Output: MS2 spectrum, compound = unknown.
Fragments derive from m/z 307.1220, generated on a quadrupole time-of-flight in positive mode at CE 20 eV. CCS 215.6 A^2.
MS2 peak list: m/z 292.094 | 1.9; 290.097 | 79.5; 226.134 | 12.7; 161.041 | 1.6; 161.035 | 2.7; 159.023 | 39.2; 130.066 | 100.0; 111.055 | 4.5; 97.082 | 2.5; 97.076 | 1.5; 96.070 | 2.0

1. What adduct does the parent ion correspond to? [M+H]+
2. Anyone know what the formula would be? C14H18N4O2S
3. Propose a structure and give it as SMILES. Cc1cnn(C)c1S(=O)(=O)NC1Cc2ccccc2C1N
